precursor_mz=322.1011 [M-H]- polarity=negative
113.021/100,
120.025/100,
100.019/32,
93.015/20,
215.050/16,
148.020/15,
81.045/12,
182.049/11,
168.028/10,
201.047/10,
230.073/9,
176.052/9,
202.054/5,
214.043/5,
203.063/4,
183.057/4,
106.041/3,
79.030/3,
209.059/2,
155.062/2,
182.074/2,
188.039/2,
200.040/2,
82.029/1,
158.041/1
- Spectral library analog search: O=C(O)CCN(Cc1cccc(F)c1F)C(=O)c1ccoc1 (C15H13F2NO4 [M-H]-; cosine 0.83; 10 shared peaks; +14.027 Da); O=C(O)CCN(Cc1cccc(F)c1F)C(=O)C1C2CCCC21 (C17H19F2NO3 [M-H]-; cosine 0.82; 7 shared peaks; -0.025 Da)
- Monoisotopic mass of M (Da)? 323.1081
- Formulas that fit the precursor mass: C15H15F2N3O3 (+0.7 ppm), C14H20ClF2NO3 (-5.0 ppm), C8H20F2N3O6P (+8.0 ppm), C13H23ClNO4P (+9.5 ppm), C13H17N5O3S (+9.8 ppm); 56 CHNOPSFCl formulas within 10 ppm
- Suggest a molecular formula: C15H15F2N3O3
- Give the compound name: 3-{N-[(2,3-difluorophenyl)methyl]-1-(1-methyl-1H-pyrazol-4-yl)formamido}propanoic acid
- Can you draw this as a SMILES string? Cn1cc(C(=O)N(CCC(=O)O)Cc2cccc(F)c2F)cn1
- Instrument: Bruker timsTOF Pro 2
- Which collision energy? 40 eV
- Collision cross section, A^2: 175.2
